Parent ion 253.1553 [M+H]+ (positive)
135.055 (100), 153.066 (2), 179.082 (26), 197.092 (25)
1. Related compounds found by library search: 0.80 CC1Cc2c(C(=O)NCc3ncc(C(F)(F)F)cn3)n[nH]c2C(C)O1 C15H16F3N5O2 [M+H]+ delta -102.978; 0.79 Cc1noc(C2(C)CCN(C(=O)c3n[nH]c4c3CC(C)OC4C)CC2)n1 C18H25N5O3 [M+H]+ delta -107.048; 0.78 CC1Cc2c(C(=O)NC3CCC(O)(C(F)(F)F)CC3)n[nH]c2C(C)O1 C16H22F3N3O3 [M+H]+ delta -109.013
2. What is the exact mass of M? 252.1474
3. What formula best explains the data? C13H20N2O3
4. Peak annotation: 197.092 C9H13N2O3+, 179.082 C9H11N2O2+, 135.055 C7H7N2O+
5. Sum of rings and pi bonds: 5
6. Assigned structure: CC(C)(C)n1nc(C(=O)OCCO)cc1C1CC1
7. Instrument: Bruker timsTOF Pro 2
8. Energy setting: 20 eV
9. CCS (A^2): 160.3
